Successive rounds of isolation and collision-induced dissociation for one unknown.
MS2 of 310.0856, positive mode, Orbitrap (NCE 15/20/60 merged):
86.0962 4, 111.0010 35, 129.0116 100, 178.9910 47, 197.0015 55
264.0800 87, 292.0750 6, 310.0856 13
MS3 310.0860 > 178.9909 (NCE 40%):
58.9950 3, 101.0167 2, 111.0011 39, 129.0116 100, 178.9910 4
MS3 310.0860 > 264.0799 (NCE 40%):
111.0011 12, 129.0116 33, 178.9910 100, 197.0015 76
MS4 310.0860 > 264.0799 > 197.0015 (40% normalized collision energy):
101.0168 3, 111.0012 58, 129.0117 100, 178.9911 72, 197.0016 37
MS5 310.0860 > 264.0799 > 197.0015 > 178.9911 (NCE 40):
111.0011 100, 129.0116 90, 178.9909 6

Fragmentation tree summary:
C13H16N3O4S+ -(C6H13NO2)-> C7H3N2O2S+
C13H16N3O4S+ -(CH2O2)-> C12H14N3O2S+
adduct: [M+H]+
formula: C13H15N3O4S
smiles: CC(C)CC(NC(=O)c1cnc2sccn2c1=O)C(=O)O
